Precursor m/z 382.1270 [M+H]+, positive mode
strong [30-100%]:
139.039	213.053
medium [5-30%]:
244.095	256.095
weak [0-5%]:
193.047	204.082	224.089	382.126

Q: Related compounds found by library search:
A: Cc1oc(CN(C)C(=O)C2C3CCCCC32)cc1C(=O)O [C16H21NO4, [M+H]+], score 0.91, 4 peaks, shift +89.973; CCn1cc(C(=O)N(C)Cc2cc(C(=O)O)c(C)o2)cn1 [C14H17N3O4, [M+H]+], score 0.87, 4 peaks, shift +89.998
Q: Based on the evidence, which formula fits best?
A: C19H18F3NO4
Q: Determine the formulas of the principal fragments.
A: 256.095 C13H13F3NO+, 244.095 C12H13F3NO+, 224.089 C12H12F2NO+, 213.053 C11H8F3O+, 139.039 C7H7O3+
Q: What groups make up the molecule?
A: carboxylic acid; amide; benzene ring; furan; trifluoromethyl
Q: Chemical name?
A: 2-methyl-5-[(N-methyl-1-{2-[2-(trifluoromethyl)phenyl]cyclopropyl}formamido)methyl]furan-3-carboxylic acid
Q: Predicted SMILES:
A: Cc1oc(CN(C)C(=O)C2CC2c2ccccc2C(F)(F)F)cc1C(=O)O
Q: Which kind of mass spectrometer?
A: Bruker timsTOF Pro 2
Q: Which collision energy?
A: 20 eV
Q: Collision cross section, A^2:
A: 183.4
